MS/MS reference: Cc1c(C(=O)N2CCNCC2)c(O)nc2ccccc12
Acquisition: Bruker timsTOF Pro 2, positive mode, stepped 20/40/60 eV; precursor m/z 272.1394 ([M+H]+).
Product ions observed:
30-100%: 130.066 [C9H8N+]	186.056 [C11H8NO2+]	272.140 [C15H18N3O2+] | 5-30%: 103.055 | 0-5%: 77.039 [C6H5+]	115.055
